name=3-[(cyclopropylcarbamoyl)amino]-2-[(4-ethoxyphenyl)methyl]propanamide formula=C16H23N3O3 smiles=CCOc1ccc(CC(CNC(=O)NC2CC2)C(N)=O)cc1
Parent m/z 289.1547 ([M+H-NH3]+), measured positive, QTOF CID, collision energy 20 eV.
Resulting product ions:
strong (>30%): 135.0810 [C9H11O+] 177.0918 [C11H13O2+] 189.0917 [C12H13O2+]
medium (5-30%): 107.0493 [C7H7O+] 161.0605 [C10H9O2+] 161.0970 [C11H13O+] 206.1182 [C12H16NO2+] 232.0971 [C13H14NO3+] 289.1556 [C16H21N2O3+]
weak (<5%): 113.0709 [C5H9N2O+] 133.0637 [C9H9O+] 261.1587 [C15H21N2O2+]
